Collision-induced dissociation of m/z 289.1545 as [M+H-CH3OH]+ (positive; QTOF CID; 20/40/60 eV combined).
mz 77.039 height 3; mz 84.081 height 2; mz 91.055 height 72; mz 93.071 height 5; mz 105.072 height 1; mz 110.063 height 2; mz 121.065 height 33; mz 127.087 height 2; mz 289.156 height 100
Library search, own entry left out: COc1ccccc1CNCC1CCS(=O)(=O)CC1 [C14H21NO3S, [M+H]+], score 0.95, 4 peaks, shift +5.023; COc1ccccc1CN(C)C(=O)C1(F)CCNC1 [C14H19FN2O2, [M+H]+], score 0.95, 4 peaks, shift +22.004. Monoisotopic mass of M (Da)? 320.1736. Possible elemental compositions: C17H24N2O4 (-0.5 ppm), C10H21FN8O3 (+4.3 ppm), C20H26ClF (+8.5 ppm); 27 CHNOPSFCl formulas within 10 ppm. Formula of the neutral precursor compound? C17H24N2O4. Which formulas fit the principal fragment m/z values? 121.065 C8H9O+, 93.071 C7H9+, 91.055 C7H7+, 77.039 C6H5+. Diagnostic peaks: 91.055 = benzyl/tropylium; 77.039 = phenyl. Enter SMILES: COCC1(C(N)=O)CCCN1C(=O)CCc1ccccc1OC. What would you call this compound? 2-(methoxymethyl)-1-[3-(2-methoxyphenyl)propanoyl]pyrrolidine-2-carboxamide.
